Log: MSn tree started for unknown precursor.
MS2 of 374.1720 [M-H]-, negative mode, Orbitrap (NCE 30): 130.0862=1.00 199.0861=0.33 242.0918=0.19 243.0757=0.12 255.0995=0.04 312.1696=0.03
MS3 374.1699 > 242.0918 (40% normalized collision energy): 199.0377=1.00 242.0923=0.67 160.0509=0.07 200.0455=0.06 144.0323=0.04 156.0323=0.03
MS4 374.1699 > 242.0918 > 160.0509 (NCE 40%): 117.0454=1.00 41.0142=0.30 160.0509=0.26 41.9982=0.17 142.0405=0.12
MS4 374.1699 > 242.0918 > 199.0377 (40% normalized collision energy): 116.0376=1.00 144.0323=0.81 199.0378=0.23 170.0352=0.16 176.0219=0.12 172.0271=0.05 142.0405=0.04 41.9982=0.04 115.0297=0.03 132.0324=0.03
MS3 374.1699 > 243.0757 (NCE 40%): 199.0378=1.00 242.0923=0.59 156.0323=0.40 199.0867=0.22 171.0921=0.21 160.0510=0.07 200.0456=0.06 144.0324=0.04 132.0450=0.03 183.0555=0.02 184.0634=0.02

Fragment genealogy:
C19H24N3O5- -(C6H12O3)-> C13H12N3O2- -(C3H7)-> C10H5N3O2-
C19H24N3O5- -(C6H13NO2)-> C13H11N2O3-
Question: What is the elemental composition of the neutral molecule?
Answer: C19H25N3O5
Question: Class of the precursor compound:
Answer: Organic acids and derivatives / Carboxylic acids and derivatives
Question: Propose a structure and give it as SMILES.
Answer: CC(CC)C(NC(=O)C(C(C)C)n1c(=O)[nH]c2ccccc2c1=O)C(=O)O
Question: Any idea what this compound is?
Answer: EiM07-17671
